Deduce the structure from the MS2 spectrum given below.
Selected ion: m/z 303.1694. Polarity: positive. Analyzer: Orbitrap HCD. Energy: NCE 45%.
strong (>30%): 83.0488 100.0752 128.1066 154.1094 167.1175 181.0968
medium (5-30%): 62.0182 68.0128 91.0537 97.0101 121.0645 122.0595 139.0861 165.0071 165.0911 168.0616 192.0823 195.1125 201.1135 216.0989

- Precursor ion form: [M+H]+
- Formula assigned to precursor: C17H23N2O3+
- What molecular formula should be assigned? C17H22N2O3
- Which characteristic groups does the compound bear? amide, ketone, benzene ring
- Annotated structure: Cc1ccccc1OCC(=O)NN=C1CC(=O)CC(C)(C)C1
